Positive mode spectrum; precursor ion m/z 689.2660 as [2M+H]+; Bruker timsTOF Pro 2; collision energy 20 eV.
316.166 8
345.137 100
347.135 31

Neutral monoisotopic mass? 344.1292. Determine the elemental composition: C19H21ClN2O2.
